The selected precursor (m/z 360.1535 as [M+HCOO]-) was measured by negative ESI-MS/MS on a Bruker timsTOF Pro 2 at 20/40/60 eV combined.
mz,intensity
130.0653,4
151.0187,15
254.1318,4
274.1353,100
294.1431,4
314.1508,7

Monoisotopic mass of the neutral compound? 315.1558
Based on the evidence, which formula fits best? C15H20F3N3O
Structure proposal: O=C(NCC1(C2CCC2)CCC1)c1ccnn1CC(F)(F)F
